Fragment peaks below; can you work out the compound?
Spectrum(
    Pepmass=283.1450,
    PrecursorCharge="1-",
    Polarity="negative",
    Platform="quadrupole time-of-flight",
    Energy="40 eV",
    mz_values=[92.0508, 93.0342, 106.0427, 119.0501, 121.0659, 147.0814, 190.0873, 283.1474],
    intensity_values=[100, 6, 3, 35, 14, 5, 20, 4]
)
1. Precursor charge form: [M-H]-
2. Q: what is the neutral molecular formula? C17H20N2O2
3. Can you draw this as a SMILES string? Cc1cncc(C(=O)NC(C)CCc2ccc(O)cc2)c1
